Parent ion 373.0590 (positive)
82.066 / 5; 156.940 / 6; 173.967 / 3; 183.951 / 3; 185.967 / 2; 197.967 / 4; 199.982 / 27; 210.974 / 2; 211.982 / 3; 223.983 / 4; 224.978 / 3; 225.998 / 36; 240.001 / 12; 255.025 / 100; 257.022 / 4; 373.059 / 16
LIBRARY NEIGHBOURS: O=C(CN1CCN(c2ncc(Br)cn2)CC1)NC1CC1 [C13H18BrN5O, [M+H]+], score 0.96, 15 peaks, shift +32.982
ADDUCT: [M+H]+
FORMULA: C13H15BrF2N6
FRAGMENTS: 255.025 C9H12BrN4+; 240.001 C8H9BrN4+; 225.998 C8H9BrN3+; 223.983 C8H7BrN3+; 199.982 C6H7BrN3+; 197.967 C6H5BrN3+; 156.940 C4H2BrN2+; 82.066 C5H8N+
SMILES: FC(F)n1ccnc1CN1CCN(c2ncc(Br)cn2)CC1
NAME: 5-bromo-2-(4-{[1-(difluoromethyl)-1H-imidazol-2-yl]methyl}piperazin-1-yl)pyrimidine
INSTRUMENT: Bruker timsTOF Pro 2
COLLISION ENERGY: stepped 20/40/60 eV
CCS: 178.1
